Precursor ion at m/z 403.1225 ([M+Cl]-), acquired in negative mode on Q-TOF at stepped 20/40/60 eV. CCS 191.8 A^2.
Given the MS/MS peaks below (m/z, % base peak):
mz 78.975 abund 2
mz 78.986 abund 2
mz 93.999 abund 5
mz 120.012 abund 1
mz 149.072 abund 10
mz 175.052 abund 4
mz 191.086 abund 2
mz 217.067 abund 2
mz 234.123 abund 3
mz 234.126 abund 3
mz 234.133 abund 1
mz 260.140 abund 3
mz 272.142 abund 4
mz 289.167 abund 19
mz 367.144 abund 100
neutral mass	368.1518
precursor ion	C16H24ClN4O4S-
fragments	367.144 C16H23N4O4S-; 289.167 C15H21N4O2-; 175.052 C9H7N2O2-; 149.072 C8H9N2O-; 93.999 CH4NO2S-
neutral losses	ClH (hydrogen chloride) to 367.144
formula	C16H24N4O4S
rdbe	7
groups	amide; tertiary amine; sulfonamide; benzene ring
smiles	CNC(=O)c1cccc(NC(=O)CN2CCCN(S(C)(=O)=O)CC2)c1
